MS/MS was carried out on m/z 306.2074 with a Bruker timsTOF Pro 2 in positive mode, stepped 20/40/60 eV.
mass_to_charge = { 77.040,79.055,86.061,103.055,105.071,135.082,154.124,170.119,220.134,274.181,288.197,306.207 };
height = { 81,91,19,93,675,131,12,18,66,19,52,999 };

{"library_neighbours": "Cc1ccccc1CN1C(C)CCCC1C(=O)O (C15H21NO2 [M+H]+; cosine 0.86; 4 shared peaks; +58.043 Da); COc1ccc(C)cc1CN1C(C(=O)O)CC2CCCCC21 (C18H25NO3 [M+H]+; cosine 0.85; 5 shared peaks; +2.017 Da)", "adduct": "[M+H]+", "neutral_mass": "305.1991", "candidate_formulas": "C11H27N7OS (+1.1 ppm), C18H27NO3 (+3.4 ppm), C16H29F2NS (+4.1 ppm); 10 CHNOPSFCl formulas within 10 ppm", "formula": "C18H27NO3", "fragments": "288.197 C18H26NO2+; 220.134 C13H18NO2+; 135.082 C9H11O+; 105.071 C8H9+; 103.055 C8H7+; 79.055 C6H7+; 77.040 C6H5+", "smiles": "COCc1cccc(CN2CCOCC2C2CCCC2O)c1"}
